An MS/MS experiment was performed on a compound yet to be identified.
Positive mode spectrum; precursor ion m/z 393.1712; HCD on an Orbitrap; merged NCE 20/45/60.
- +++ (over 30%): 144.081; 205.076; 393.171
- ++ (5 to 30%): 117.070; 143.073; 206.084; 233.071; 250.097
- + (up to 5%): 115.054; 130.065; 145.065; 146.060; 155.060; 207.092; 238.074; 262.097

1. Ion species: [M+H]+
2. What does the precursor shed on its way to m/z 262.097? C9H9N
3. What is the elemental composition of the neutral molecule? C25H20N4O
4. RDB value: 18
5. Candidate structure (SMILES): c1ncccc1-c1cc(C(=O)NCCc2c[nH]c3ccccc23)c2ccccc2n1
